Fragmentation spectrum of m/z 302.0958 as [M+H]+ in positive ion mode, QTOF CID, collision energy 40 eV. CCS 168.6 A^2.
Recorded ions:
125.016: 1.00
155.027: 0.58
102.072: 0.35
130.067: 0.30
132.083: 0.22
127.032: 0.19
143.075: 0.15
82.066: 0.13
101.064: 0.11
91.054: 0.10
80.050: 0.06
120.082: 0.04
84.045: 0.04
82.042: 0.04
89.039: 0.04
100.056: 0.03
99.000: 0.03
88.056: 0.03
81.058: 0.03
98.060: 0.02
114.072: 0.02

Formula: C14H17ClFNO3
Name: 2-(3-chloro-2-methylphenoxy)-1-[(2S,4S)-4-fluoro-2-(hydroxymethyl)pyrrolidin-1-yl]ethan-1-one
Smiles: c1cc(Cl)c(C)c(OCC(=O)N2CC(F)CC2CO)c1
